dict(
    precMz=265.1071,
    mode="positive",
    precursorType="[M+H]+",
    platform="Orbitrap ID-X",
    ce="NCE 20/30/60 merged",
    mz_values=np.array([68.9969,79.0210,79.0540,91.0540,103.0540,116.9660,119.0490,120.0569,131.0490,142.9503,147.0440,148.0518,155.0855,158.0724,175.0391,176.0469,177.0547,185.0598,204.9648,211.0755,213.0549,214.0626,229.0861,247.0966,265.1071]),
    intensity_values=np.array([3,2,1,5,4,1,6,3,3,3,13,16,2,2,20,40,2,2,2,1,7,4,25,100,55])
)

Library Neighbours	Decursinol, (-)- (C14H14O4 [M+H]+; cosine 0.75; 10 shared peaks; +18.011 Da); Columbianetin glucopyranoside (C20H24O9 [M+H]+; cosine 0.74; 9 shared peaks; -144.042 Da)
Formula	C14H16O5
Fragments	247.0966 C14H15O4+, 229.0861 C14H13O3+, 176.0469 C10H8O3+
Smiles	C(C)(C)(O)C(O)Cc1cc2ccc(=O)oc2cc1O
Name	(+)-Peusedanol
Main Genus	Peucedanum
